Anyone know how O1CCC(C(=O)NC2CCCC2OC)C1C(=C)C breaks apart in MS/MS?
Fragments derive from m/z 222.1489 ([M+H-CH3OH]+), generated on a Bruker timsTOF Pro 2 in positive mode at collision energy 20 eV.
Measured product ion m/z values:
67.056 [3]
84.081 [13]
85.066 [3]
86.061 [7]
110.061 [4]
111.081 [15]
113.097 [11]
138.090 [3]
139.076 [2]
152.108 [86]
156.103 [26]
222.149 [100]
Ion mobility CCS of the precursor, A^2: 149.1
